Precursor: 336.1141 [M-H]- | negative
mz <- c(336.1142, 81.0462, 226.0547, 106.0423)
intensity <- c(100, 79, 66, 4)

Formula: C14H19N5O3S
Precursor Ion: C14H18N5O3S-
Fragments: 226.0547 C10H12NO3S-, 106.0423 C5H4N3-
Smiles: CCOc1ccc(S(=O)(=O)NC(C)c2nnnn2C2CC2)cc1
Instrument: Bruker timsTOF Pro 2
Collision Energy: stepped 20/40/60 eV
Ccs: 179.5
